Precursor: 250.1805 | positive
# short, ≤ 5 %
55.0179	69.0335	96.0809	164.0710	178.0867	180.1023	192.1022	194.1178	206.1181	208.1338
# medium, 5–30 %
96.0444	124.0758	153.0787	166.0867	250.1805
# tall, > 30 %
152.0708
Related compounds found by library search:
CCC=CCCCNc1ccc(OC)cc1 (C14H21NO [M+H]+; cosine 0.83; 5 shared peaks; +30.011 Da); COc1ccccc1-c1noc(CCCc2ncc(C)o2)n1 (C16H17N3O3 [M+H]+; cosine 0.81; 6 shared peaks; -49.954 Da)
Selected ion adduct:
[M+H]+
Neutral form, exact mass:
249.1729
Composition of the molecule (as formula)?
C15H23NO2
Key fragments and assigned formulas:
208.1338 C12H18NO2+; 192.1022 C11H14NO2+; 166.0867 C9H12NO2+; 153.0787 C8H11NO2+; 152.0708 C8H10NO2+; 124.0758 C7H10NO+; 96.0809 C6H10N+; 96.0444 C5H6NO+
In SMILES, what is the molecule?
CCCCc1c(CC=C(C)C)[nH]c(O)c(C)c1=O
Which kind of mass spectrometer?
Orbitrap ID-X
Energy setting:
NCE 45%
